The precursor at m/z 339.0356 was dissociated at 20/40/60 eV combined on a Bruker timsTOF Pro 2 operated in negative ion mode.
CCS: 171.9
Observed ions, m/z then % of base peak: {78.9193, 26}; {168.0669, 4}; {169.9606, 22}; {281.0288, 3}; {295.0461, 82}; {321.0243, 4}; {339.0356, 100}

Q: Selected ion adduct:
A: [M-H]-
Q: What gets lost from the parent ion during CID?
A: CO2 (carbon dioxide) to 295.0461
Q: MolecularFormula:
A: C14H17BrN2O3
Q: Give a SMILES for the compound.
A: O=C(O)CN1CCC(C(=O)Nc2ccc(Br)cc2)CC1
